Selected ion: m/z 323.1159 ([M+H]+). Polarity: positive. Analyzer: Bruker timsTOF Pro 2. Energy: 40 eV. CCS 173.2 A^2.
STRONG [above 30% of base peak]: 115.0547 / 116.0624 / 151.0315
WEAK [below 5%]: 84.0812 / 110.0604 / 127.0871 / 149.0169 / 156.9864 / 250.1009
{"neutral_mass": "322.1084", "precursor_ion": "C16H20ClN2O3+", "fragments": "151.0315 C9H8Cl+; 116.0624 C9H8+; 115.0547 C9H7+", "diagnostic_ions": "84.0812 = tetrahydropyridinium (piperidine type)", "formula": "C16H19ClN2O3", "rdbe": "8", "groups": "amide; alcohol; benzene ring; piperidine; aryl chloride", "smiles": "NC(=O)C1(O)CCCN(C(=O)C2(c3cccc(Cl)c3)CC2)C1"}
